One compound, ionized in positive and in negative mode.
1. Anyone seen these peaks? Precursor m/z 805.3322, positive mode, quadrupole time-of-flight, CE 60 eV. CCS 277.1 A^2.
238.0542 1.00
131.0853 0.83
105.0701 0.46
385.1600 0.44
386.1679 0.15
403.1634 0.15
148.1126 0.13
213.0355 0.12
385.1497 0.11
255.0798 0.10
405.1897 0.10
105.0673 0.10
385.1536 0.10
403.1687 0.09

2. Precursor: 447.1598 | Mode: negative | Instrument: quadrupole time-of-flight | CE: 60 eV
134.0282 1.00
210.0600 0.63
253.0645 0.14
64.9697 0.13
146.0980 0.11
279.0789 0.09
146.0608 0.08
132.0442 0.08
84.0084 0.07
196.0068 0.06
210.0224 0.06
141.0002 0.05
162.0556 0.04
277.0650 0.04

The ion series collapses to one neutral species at 402.1625 from 805.3322 as [2M+H]+; 402.1616 from 447.1598 as [M+HCOO]-.
{"formula": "C21H26N2O4S", "fragments": "from the [M+HCOO]- precursor, 253.0645 C11H13N2O3S-, 210.0600 C10H12NO2S-, 146.0980 C10H12N-, 134.0282 C4H8NO2S-, 64.9697 HO2S-", "smiles": "Cc1ccccc1CC(CO)NC(=O)c1cccc(S(=O)(=O)NCC2CC2)c1"}
